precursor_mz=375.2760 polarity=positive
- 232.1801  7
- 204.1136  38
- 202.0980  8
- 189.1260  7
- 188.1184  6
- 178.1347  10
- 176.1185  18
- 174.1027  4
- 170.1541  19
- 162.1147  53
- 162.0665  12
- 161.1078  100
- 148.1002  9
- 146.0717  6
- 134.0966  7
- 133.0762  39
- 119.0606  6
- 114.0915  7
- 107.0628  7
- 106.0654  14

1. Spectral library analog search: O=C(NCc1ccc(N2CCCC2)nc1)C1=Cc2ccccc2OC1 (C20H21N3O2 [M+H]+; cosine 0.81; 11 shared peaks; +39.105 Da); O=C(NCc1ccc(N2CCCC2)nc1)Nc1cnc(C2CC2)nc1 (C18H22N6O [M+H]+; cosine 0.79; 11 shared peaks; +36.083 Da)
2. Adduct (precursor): [M+H]+
3. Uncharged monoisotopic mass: 374.2682
4. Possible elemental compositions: C21H34N4O2 (+1.5 ppm), C11H32F2N10O2 (+2.5 ppm), C19H39N2O3P (-3.0 ppm), C19H33F3N4 (+8.0 ppm), C17H30N10 (+8.6 ppm); 18 CHNOPSFCl formulas within 10 ppm
5. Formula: C21H34N4O2
6. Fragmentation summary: 204.1136 C11H14N3O+, 170.1541 C10H20NO+, 162.1147 C10H14N2+, 161.1078 C10H13N2+, 133.0762 C8H9N2+
7. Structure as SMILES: CC1CN(C(C(=O)NCc2ccc(N3CCCC3)nc2)C(C)C)CC(C)O1
8. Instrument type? Bruker timsTOF Pro 2
9. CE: 60 eV
10. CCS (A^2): 197.6
